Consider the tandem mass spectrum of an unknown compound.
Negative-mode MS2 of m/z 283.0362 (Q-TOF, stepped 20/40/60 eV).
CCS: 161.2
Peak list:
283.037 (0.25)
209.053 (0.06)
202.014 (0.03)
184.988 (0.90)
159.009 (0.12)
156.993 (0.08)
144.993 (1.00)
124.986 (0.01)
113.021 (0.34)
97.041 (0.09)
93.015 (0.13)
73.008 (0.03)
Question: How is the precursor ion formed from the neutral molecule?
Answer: [M-H]-
Question: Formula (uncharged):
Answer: C12H10F2N2O2S
Question: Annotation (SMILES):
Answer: Cc1cc(NC(=O)CSc2ccc(F)c(F)c2)on1
